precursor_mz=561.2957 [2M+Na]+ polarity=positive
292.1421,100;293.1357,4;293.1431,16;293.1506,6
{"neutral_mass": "269.1528", "formula": "C16H19N3O", "fragments": "292.1421 C16H19N3NaO+", "rdbe": "9", "instrument": "Bruker timsTOF Pro 2", "collision_energy": "40 eV", "ccs": "258.7"}
